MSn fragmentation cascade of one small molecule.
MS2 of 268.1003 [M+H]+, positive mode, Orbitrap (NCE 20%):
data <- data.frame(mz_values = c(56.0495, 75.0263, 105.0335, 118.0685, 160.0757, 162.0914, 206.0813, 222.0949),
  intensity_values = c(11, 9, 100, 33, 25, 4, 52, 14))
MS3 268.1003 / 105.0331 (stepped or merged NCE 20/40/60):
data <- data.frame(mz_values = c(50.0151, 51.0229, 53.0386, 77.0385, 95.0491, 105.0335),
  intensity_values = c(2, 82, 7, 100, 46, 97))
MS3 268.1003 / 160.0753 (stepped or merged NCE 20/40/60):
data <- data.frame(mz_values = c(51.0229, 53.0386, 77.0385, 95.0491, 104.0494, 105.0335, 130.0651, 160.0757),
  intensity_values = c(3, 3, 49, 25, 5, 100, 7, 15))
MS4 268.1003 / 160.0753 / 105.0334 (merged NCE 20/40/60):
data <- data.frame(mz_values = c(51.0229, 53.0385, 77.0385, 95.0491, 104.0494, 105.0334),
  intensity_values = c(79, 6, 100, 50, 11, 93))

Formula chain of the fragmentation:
C13H18NO3S+, minus C6H13NO2S gives C7H5O+
C13H18NO3S+, minus C3H8O2S gives C10H10NO+, minus C3H5N gives C7H5O+
Question: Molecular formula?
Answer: C13H17NO3S
Question: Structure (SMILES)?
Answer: CCSCCC(NC(=O)c1ccccc1)C(=O)O
